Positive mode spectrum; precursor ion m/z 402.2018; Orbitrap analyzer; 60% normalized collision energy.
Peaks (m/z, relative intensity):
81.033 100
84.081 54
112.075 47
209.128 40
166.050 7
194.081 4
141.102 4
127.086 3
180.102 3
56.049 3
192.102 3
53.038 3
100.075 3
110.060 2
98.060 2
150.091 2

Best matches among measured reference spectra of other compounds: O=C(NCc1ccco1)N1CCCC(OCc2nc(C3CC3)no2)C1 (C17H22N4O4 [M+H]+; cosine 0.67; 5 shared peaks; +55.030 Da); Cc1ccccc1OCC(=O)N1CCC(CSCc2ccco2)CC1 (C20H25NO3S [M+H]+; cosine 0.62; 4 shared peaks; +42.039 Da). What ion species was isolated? [M+H]+. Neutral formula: C21H27N3O5. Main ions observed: 112.075 C6H10NO+, 84.081 C5H10N+, 81.033 C5H5O+. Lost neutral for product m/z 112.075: C15H18N2O4. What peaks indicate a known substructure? 84.081 = tetrahydropyridinium (piperidine type). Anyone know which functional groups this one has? ester; amide; piperidine; furan. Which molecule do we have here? ETHYL 5-(3-{[(FURAN-2-YL)METHYL]CARBAMOYL}PIPERIDINE-1-CARBONYL)-2,4-DIMETHYL-1H-PYRROLE-3-CARBOXYLATE. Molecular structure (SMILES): CCOC(=O)c1c(C)[nH]c(C(=O)N2CCCC(C(=O)NCc3ccco3)C2)c1C.
